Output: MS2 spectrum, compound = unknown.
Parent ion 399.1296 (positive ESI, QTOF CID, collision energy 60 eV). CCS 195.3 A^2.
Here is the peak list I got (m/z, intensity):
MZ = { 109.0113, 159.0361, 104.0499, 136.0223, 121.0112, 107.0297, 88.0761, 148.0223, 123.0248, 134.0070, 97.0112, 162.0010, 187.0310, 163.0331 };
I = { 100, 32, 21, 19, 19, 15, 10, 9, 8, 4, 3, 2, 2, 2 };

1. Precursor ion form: [M+H]+
2. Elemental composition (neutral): C20H19FN4O2S
3. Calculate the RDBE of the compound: 13
4. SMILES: N#Cc1nc(-c2ccc(F)cc2)oc1NCC(c1cccs1)N1CCOCC1
